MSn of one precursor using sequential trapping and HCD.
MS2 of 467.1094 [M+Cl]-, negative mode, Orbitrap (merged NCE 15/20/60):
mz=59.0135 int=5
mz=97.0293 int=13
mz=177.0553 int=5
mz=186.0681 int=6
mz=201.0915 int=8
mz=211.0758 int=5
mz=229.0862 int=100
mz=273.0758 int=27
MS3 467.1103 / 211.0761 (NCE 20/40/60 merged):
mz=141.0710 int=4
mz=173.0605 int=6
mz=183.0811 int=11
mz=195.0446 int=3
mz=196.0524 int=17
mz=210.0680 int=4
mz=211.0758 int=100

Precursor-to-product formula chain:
C22H24ClO9-, minus C8H13ClO7 gives C14H11O2-
Question: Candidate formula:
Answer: C22H24O9
Question: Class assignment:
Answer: Terpene lactones
Question: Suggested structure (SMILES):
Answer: C=C1C(=O)OC2C1C(OC(=O)C(=CC)COC(C)=O)C(O)C(C)=C1C(=O)C3OC3(C)C12
Question: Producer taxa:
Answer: Lasiolaena santosii
